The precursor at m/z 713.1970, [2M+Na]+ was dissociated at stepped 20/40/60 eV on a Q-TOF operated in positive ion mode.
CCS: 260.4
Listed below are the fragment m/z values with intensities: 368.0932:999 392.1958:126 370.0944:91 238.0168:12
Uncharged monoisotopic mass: 345.1035
Deduce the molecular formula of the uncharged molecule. C18H19NO4S
Determine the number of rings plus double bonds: 10
List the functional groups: amide, sulfone, phenol, benzene ring
Proposed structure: O=C(CS(=O)(=O)c1ccc(O)cc1)NC1(c2ccccc2)CCC1
Name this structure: 2-(4-hydroxybenzenesulfonyl)-N-(1-phenylcyclobutyl)acetamide
